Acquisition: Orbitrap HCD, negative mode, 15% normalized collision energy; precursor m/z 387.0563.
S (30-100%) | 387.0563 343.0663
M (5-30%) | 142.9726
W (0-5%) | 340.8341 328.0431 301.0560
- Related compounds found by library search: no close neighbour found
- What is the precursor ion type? [M-H]-
- Neutral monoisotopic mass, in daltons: 388.0648
- Which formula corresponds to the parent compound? C19H17ClN2O3S
- Give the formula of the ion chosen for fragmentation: C19H16ClN2O3S-
- What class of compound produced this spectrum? Organoheterocyclic compounds > Indoles and derivatives > Indolyl carboxylic acids and derivatives
- Structure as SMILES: CC(=O)Nc1cccc2c1c(Sc1ccc(Cl)cc1)c(C)n2CC(=O)O
